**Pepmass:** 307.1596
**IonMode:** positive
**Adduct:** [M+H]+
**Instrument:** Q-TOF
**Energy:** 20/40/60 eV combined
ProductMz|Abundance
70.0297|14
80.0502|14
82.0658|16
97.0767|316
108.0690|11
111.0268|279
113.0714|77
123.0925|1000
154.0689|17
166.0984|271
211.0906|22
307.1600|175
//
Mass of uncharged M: 306.1514
Looking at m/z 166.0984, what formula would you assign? C8H12N3O+
Formula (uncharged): C15H22N4OS
Count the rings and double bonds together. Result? 7
Propose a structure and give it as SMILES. c1cc(C)sc1CN(C)C(=O)NC(C)c1cnn(C)c1C
